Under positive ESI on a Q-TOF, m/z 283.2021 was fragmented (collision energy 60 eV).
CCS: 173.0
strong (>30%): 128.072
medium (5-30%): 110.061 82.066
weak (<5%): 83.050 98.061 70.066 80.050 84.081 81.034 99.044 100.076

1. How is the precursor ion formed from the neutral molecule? [M+H]+
2. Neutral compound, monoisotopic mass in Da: 282.1943
3. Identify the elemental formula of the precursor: C15H27N2O3+
4. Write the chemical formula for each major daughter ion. 128.072 C6H10NO2+, 110.061 C6H8NO+, 83.050 C5H7O+, 82.066 C5H8N+
5. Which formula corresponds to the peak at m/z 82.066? C5H8N+
6. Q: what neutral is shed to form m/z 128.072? C9H17NO
7. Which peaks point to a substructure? 70.066 = pyrrolinium (proline/pyrrolidine immonium)
8. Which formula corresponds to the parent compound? C15H26N2O3
9. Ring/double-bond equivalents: 4
10. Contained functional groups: carboxylic acid, amide, tertiary amine, pyrrolidine
11. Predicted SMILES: C(C)N(C(=O)CN1CCC(C(=O)O)C1)C1CCCCC1
